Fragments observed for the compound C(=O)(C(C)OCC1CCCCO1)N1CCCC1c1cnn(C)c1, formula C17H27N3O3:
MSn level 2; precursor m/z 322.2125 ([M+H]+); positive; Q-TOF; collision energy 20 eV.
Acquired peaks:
strong (>30%): 99.081 [C6H11O+] 143.107 [C8H15O2+] 322.213 [C17H28N3O3+]
medium (5-30%): 70.065 [C4H8N+] 135.092 [C8H11N2+] 224.140 [C11H18N3O2+] 240.160 [C13H22NO3+]
Ion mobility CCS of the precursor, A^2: 178.3
